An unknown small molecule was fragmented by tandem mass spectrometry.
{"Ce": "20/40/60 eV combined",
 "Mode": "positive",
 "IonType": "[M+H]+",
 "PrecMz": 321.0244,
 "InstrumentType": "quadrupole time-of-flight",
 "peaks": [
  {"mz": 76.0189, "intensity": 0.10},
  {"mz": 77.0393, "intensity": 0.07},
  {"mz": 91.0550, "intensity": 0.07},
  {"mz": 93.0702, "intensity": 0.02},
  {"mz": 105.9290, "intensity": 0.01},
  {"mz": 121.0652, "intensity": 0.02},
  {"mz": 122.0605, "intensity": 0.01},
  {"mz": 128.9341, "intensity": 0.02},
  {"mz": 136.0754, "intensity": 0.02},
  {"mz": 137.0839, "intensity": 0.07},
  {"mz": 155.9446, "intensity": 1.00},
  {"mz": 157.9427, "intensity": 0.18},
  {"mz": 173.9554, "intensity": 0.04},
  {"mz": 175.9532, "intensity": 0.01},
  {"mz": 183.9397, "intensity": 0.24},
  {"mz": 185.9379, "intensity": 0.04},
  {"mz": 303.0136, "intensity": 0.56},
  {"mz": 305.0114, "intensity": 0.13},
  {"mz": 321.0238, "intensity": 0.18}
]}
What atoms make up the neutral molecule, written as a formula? C14H13BrN2O2
Substructures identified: amide; phenol; benzene ring; pyridine; aryl bromide
Please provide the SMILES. Cc1cc(NC(=O)c2ncccc2Br)cc(C)c1O
